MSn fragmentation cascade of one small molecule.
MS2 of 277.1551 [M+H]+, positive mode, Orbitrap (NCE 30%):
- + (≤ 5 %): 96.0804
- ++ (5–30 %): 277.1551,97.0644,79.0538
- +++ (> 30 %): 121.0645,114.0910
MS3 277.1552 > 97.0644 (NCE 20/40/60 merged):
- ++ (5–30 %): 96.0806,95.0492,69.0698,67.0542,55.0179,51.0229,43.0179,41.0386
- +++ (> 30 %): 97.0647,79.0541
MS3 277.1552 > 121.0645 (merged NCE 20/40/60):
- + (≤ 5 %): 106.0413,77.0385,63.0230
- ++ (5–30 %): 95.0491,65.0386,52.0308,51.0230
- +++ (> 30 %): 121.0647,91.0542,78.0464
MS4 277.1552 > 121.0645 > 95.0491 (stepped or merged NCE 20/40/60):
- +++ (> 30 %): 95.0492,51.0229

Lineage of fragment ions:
C15H21N2O3+ -(C9H12N2O2)-> C6H9O+
C15H21N2O3+ -(C7H12N2O2)-> C8H9O+ -(C2H2)-> C6H7O+
FORMULA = C15H20N2O3
SMILES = COc1cccc(CNC(=O)NC2CC3CCC2O3)c1
